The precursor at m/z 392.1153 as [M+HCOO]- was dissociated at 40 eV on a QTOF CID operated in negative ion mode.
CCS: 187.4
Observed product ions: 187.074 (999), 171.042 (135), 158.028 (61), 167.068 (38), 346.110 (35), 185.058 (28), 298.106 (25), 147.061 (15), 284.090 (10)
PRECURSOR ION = C17H21F3NO4S-
FORMULA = C16H20F3NO2S
RDBE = 6
GROUPS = amide, alcohol, thioether, benzene ring, trifluoromethyl
SMILES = CCC(C(=O)NCC1(O)CCSC1)c1cccc(C(F)(F)F)c1
